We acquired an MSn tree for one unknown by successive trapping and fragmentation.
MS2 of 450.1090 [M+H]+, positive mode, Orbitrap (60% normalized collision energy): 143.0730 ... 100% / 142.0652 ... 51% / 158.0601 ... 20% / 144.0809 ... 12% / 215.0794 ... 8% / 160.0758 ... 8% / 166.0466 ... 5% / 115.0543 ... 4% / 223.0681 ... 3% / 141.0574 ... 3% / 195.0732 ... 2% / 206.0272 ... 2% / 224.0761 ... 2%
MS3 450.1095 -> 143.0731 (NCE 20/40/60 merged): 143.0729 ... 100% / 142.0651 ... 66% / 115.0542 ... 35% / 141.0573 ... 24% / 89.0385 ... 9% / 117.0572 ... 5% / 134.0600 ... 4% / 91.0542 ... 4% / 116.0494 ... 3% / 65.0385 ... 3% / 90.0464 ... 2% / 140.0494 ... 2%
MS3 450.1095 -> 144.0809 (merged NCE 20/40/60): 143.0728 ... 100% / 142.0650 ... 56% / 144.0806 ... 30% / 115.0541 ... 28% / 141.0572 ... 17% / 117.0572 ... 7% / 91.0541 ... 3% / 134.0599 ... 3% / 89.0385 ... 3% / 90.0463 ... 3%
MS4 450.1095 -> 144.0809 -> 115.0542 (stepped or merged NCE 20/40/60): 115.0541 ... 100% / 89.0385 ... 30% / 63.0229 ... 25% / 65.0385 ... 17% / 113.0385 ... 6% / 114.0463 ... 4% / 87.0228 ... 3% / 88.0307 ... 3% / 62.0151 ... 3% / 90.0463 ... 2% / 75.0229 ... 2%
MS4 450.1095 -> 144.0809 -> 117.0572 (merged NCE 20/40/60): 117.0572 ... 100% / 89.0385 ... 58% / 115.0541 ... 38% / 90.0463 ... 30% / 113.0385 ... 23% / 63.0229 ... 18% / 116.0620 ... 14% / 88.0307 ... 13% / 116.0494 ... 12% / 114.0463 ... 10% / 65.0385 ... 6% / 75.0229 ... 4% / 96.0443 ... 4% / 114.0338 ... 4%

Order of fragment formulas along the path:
C21H19F3N3O3S+ -(C11H10F3N2O3S)-> C10H9N+
C21H19F3N3O3S+ -(C11H9F3N2O3S)-> C10H10N+ -(CH3N)-> C9H7+
C21H19F3N3O3S+ -(C11H9F3N2O3S)-> C10H10N+ -(C2H3)-> C8H7N+
Q: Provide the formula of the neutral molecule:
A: C21H18F3N3O3S
Q: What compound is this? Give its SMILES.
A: Cc1ccc2ncccc2c1S(=O)(=O)N1CCNC(=O)C1c1ccc(C(F)(F)F)cc1
